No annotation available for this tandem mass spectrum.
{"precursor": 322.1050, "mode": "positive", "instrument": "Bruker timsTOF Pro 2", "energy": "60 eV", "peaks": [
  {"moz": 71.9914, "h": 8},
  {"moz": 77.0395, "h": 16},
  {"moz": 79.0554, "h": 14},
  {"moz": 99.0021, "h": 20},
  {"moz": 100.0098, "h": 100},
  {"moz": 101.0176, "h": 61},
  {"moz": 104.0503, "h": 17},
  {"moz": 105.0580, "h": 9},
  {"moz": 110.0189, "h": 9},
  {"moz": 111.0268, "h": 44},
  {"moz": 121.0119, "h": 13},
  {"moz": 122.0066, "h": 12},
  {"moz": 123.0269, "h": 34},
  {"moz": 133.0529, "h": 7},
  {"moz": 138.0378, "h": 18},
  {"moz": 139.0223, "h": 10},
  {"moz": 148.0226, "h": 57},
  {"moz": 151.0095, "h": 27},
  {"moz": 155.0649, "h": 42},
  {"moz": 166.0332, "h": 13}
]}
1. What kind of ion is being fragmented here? [M+H]+
2. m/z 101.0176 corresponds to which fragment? C3H5N2S+
3. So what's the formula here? C15H19N3OS2
4. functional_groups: amide, thioether, thiophene, imidazole
5. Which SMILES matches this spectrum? CC(C)C(Sc1ncc[nH]1)C(=O)N1CCc2sccc2C1
6. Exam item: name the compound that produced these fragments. 2-(1H-imidazol-2-ylsulfanyl)-3-methyl-1-{4H,5H,6H,7H-thieno[3,2-c]pyridin-5-yl}butan-1-one
